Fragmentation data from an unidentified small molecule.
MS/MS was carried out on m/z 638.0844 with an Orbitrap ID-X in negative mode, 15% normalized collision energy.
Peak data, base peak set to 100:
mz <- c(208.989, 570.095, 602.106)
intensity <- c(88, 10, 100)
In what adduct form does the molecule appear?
[M+Cl]-
Which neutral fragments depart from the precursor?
ClH (hydrogen chloride) to 602.106
What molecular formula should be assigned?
C27H23F6NO6S
Which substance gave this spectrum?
Cintirorgon
Which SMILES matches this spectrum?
CC(C)(CC1CN(S(=O)(=O)c2cccc(C(F)(F)F)c2)c2cc(-c3cc(F)cc(OC(F)F)c3)ccc2O1)C(=O)O
